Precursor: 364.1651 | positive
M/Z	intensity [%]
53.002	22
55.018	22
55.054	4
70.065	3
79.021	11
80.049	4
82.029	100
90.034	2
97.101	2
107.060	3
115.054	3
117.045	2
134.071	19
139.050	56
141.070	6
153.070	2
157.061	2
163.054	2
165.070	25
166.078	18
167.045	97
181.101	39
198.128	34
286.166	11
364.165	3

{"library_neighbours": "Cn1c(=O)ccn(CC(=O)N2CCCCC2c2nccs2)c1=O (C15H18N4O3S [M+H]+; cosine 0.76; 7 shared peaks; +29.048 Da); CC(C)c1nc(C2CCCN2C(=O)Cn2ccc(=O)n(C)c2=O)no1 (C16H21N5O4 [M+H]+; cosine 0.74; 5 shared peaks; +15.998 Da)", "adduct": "[M+H]+", "candidate_formulas": "C9H21F4N9S (+0.4 ppm), C11H27F2N5O2S2 (+1.1 ppm), C21H21N3O3 (-1.3 ppm), C14H21N9OS (-3.2 ppm), C15H26ClN3O5 (+4.7 ppm); 32 CHNOPSFCl formulas within 5 ppm", "formula": "C21H21N3O3", "fragments": "198.128 C14H16N+, 181.101 C14H13+, 167.045 C7H7N2O3+, 165.070 C13H9+, 139.050 C6H7N2O2+, 82.029 C4H4NO+, 55.018 C3H3O+, 53.002 C3HO+", "smiles": "Cn1c(=O)ccn(CC(=O)N2CCCC2c2cccc3ccccc23)c1=O", "instrument": "Orbitrap ID-X, MSn scans merged into one pseudo-MS2", "collision_energy": "merged NCE 20/30/40/60"}
